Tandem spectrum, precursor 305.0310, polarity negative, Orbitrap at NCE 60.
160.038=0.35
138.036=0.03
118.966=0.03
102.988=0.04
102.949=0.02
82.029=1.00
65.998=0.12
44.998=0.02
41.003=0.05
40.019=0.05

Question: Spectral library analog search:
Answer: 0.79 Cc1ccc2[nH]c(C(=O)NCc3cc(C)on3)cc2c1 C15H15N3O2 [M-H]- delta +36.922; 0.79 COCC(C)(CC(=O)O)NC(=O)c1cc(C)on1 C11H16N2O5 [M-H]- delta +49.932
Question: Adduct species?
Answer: [M+Cl]-
Question: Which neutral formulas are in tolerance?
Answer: C12H9F3N2O2 (0.0 ppm), C11H20Cl2OS (+1.5 ppm), C8H19N2O2PS2 (-3.5 ppm); 19 CHNOPSFCl formulas within 5 ppm
Question: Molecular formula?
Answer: C12H9F3N2O2
Question: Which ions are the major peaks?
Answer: 160.038 C7H5F3N-, 82.029 C4H4NO-, 65.998 C3NO-, 40.019 C2H2N-
Question: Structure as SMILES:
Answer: FC(F)(F)c1ccc(NC(=O)c2cnoc2C)cc1
Question: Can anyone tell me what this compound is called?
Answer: leflunomide
